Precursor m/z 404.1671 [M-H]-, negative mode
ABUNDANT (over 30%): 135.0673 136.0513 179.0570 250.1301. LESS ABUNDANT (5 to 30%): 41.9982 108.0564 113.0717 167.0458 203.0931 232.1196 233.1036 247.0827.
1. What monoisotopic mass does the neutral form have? 405.1761
2. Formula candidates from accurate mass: C22H29Cl2N3 (+1.3 ppm), C22H25F2NO4 (-1.9 ppm), C15H30F2NO7P (+3.9 ppm), C17H23N7O5 (-4.2 ppm); 56 CHNOPSFCl formulas within 5 ppm
3. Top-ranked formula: C17H23N7O5
4. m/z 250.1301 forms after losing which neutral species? C6H6N2O3
5. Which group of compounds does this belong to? Amino acids, peptides, and analogues
6. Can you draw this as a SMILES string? CN1C(=O)CC(C(=O)NC(Cc2cnc[nH]2)C(=O)N2CCCC2C(N)=O)NC1=O
7. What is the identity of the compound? Taltirelin
8. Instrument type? Orbitrap ID-X
9. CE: 30% (normalized)
